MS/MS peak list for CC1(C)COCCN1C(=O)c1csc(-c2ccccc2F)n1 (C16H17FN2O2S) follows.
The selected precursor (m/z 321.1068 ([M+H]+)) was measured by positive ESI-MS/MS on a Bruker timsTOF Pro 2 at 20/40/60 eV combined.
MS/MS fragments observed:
+++ (> 30 %): 205.0236 206.0075 249.0498. ++ (5–30 %): 122.0406 134.0407 178.0124 251.0466. + (≤ 5 %): 83.9905 141.0451 185.0173 208.0057 321.1071.
Ion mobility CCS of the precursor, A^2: 172.2
